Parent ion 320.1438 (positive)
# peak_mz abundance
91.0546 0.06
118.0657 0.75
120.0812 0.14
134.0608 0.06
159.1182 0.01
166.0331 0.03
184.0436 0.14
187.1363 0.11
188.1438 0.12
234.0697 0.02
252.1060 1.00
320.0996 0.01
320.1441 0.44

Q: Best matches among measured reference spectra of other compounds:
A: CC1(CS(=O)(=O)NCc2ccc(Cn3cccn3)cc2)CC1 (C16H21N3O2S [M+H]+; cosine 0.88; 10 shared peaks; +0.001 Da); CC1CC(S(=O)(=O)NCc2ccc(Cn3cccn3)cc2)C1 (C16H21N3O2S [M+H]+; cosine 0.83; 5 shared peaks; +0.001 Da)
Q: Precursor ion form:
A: [M+H]+
Q: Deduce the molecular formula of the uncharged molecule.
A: C16H21N3O2S
Q: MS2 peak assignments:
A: 252.1060 C13H18NO2S+; 184.0436 C8H10NO2S+; 166.0331 C8H8NOS+; 120.0812 C8H10N+; 118.0657 C8H8N+; 91.0546 C7H7+
Q: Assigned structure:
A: CC1(S(=O)(=O)NCc2ccc(Cn3cccn3)cc2)CCC1
Q: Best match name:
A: 1-methyl-N-({4-[(1H-pyrazol-1-yl)methyl]phenyl}methyl)cyclobutane-1-sulfonamide
Q: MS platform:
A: Bruker timsTOF Pro 2
Q: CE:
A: 20 eV
Q: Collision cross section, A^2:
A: 170.2
